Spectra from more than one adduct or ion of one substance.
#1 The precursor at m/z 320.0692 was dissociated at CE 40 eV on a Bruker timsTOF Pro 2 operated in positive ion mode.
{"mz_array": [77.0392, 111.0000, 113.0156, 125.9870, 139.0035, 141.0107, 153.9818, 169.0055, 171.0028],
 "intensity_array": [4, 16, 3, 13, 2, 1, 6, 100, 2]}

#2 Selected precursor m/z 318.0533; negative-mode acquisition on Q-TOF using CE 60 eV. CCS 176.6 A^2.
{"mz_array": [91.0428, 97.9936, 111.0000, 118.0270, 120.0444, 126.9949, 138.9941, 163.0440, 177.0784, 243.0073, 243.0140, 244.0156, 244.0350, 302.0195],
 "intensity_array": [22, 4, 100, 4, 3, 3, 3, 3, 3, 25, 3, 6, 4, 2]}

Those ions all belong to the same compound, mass 319.0619 from 320.0692 as [M+H]+; 319.0606 from 318.0533 as [M-H]-.
- Determine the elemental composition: C16H14ClNO4
- Which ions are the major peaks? from the [M+H]+ precursor, 169.0055 C8H6ClO2+; 153.9818 C7H3ClO2+; 125.9870 C6H3ClO+; 111.0000 C6H4Cl+; 77.0392 C6H5+
- Assigned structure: COC(=O)c1ccc(NC(=O)c2cc(Cl)ccc2OC)cc1
